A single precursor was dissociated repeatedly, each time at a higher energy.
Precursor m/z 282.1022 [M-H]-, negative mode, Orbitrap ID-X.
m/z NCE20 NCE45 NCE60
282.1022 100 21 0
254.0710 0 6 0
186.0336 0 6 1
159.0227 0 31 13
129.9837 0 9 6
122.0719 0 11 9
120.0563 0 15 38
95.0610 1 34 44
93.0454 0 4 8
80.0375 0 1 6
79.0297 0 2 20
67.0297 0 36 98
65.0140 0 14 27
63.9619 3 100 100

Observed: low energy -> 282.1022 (C11H16N5O2S-) base peak; high energy -> 63.9619 (O2S-) base peak.
Give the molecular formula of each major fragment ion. 159.0227 C5H7N2O2S-; 122.0719 C6H8N3-; 95.0610 C5H7N2-; 79.0297 C4H3N2-; 67.0297 C3H3N2-; 65.0140 C3HN2-; 63.9619 O2S-
What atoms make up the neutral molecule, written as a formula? C11H17N5O2S
Structure, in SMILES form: Cc1c(C)nn(C)c1NS(=O)(=O)c1cnn(CC)c1
